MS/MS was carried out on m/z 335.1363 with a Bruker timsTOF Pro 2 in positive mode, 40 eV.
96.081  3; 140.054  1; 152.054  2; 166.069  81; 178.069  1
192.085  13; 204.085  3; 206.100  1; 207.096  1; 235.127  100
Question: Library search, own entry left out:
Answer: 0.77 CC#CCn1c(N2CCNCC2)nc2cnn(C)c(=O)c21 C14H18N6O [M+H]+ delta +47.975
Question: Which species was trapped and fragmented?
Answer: [M+H]+
Question: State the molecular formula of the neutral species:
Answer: C16H22N4S2
Question: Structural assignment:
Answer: Cc1nnc(CN2CCCC(c3nc4c(s3)CCCC4)C2)s1
